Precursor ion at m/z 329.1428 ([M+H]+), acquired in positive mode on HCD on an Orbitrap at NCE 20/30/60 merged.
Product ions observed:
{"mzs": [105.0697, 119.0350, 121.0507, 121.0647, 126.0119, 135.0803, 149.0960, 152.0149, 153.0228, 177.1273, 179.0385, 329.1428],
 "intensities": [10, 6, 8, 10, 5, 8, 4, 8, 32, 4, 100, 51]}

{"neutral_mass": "328.1358", "precursor_ion": "C17H21N4OS+", "fragments": "179.0385 C7H7N4S+, 153.0228 C5H5N4S+, 152.0149 C5H4N4S+, 135.0803 C9H11O+, 121.0647 C8H9O+, 121.0507 C5H5N4+, 119.0350 C5H3N4+, 105.0697 C8H9+", "formula": "C17H20N4OS", "rdbe": "10", "groups": "thioether; benzene ring; imidazole; pyrimidine", "smiles": "Cc1ccc(C(C)C)c(OCCSc2ncnc3nc[nH]c23)c1"}
